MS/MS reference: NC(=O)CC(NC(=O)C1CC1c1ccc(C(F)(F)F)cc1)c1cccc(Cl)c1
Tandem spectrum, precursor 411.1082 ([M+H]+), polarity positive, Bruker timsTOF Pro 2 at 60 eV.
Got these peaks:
mass: [102.046, 127.055, 137.016, 140.027, 144.057, 165.011, 165.052, 185.058, 193.047]
relInt: [43, 100, 73, 94, 55, 39, 66, 26, 81]
ion: ["C8H6+", "C10H7+", null, "C7H7ClN+", null, null, null, "C10H8F3+", null]
